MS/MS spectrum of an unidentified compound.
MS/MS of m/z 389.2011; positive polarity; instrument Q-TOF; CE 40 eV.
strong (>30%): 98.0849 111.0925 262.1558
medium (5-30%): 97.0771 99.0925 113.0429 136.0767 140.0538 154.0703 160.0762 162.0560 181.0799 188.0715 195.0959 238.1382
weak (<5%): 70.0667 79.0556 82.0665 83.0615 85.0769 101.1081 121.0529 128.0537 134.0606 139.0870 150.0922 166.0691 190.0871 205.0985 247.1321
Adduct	[M+H]+
Formula	C20H28N4O2S
Groups	amide, methoxy, tertiary amine, benzene ring, piperazine, thiazole
Smiles	COc1ccccc1NC(=O)CN1CCN(Cc2ncc(C(C)C)s2)CC1
Name	N-(2-methoxyphenyl)-2-(4-{[5-(propan-2-yl)-1,3-thiazol-2-yl]methyl}piperazin-1-yl)acetamide
